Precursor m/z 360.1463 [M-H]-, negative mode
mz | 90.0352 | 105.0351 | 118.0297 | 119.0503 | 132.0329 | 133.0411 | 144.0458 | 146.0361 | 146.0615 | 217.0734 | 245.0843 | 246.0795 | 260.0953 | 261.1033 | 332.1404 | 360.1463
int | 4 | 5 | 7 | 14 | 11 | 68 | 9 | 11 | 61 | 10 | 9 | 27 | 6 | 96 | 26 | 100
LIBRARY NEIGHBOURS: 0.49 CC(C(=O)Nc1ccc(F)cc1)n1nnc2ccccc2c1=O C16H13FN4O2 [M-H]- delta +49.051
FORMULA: C20H19N5O2
SMILES: Cc1cc2cc(CNC(=O)CCn3nnc4ccccc4c3=O)ccc2[nH]1
INSTRUMENT: Bruker timsTOF Pro 2
COLLISION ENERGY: stepped 20/40/60 eV
CCS: 174.1
